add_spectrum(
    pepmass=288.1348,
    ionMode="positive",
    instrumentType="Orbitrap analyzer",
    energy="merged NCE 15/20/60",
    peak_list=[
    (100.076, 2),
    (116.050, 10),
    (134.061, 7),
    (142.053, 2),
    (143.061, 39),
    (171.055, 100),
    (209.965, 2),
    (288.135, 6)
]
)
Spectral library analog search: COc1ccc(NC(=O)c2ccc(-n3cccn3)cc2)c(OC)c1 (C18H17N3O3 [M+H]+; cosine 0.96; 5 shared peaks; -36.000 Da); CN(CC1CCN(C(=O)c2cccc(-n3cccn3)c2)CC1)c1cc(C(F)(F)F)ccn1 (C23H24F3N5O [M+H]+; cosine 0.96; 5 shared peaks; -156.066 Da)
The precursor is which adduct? [M+H]+
Anyone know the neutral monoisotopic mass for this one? 287.1270
Give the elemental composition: C15H17N3O3
Mass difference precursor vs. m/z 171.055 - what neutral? C5H11NO2
Putative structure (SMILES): c1cc(C(=O)NCCCCC(=O)O)ccc1-c1ccn[nH]1
